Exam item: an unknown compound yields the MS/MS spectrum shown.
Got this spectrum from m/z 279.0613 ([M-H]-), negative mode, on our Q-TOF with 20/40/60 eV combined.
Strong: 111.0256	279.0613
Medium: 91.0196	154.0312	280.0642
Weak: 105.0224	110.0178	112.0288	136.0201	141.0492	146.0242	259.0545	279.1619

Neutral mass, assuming [M-H]-: 279.0613 + 1.0073 = 280.0686 Da.
Elemental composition C13H13FN2O2S (+1.4 ppm, RDBE 8), picked from 43 formulas within 10 ppm.
Explaining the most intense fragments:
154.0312 C7H5FNO2-, loss of C6H7NS
141.0492 C6H9N2S-, loss of C7H3FO2
136.0201 C7H3FNO-, loss of C6H9NOS
111.0256 C6H4FO-, loss of C7H8N2OS
110.0178 C6H3FO-, loss of C7H9N2OS
105.0224 C6H3NO-, loss of C7H9FNOS
Fragments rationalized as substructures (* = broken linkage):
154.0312 *NC(=O)c1ccc(O)cc1F
141.0492 *NCc1nc(C)sc1C
136.0201 *NC(=O)c1ccc(*)cc1F
111.0256 *c1ccc(O)cc1F
Name: N-[(2,5-dimethyl-1,3-thiazol-4-yl)methyl]-2-fluoro-4-hydroxybenzamide; Formula: C13H13FN2O2S; SMILES: Cc1nc(CNC(=O)c2ccc(O)cc2F)c(C)s1
